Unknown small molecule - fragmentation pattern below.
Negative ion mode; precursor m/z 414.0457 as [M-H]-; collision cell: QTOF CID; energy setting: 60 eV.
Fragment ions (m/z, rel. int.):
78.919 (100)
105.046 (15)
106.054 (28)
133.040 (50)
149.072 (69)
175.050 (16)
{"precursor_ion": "C19H17BrN3O3-", "fragments": "149.072 C8H9N2O-, 133.040 C7H5N2O-, 78.919 Br-", "diagnostic_ions": "78.919 = bromide", "formula": "C19H18BrN3O3", "rdbe": "12", "smiles": "c1(NC(=O)C(=O)N2CCc3cc(Br)ccc3C2)ccc(NC(C)=O)cc1"}
